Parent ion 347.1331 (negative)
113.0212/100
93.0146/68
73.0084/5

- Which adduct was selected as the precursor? [M-H]-
- Monoisotopic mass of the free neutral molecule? 348.1398
- Which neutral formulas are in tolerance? C17H18F2N4O2 (+1.7 ppm), C19H24O4S (+2.4 ppm), C17H21FN4OS (-4.7 ppm); 75 CHNOPSFCl formulas within 10 ppm
- what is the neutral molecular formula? C17H18F2N4O2
- Which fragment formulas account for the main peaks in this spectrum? 113.0212 C6H3F2-, 93.0146 C6H2F-, 73.0084 C6H-
- Moieties: amide, lactam, benzene ring, pyrazole, aryl fluoride
- Proposed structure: c1cnn(C)c1C1C(NC(=O)c2c(F)cccc2F)CCC(=O)N1C
- MS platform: Bruker timsTOF Pro 2
- Which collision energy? 40 eV
- Collision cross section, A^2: 179.1
